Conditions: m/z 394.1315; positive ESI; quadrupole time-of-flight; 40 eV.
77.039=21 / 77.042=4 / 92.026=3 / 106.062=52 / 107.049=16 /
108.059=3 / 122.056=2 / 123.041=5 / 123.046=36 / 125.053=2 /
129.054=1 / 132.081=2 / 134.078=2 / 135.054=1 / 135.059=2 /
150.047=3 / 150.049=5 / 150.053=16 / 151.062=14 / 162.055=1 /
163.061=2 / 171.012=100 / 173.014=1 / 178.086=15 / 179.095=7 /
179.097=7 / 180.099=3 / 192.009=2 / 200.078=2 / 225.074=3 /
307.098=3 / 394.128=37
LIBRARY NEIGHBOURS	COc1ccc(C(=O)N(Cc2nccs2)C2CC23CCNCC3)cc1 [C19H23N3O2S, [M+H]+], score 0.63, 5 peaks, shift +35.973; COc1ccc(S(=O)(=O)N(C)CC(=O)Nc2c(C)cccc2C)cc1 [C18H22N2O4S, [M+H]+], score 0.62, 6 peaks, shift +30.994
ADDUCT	[M+Na]+
CANDIDATE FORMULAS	C13H16F3N9O (-1.9 ppm), C13H22ClN9S (+4.1 ppm), C17H25NO6S (+5.4 ppm), C14H27ClFN3O3S (-6.2 ppm), C11H26N5O5PS (+8.2 ppm); 83 CHNOPSFCl formulas within 10 ppm
FORMULA	C17H25NO6S
DIAGNOSTIC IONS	77.039 = phenyl
RDBE	6
NAME	ethyl 1-(4,5-dimethoxy-2-methylbenzenesulfonyl)piperidine-2-carboxylate
SMILES	CCOC(=O)C1CCCCN1S(=O)(=O)c1cc(OC)c(OC)cc1C
